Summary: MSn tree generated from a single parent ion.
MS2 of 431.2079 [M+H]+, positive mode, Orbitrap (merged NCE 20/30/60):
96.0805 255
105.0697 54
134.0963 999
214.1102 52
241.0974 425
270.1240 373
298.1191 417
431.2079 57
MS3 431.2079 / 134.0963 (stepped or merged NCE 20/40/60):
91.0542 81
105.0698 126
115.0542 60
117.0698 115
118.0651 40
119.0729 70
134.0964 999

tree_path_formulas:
C25H27N4O3+, minus C16H15N3O3 gives C9H12N+
Write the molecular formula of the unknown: C25H26N4O3. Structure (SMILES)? O=C(NCC(=O)N1CCc2ccccc2C1)c1ccc2c(=O)n3c(nc2c1)CCCCC3.
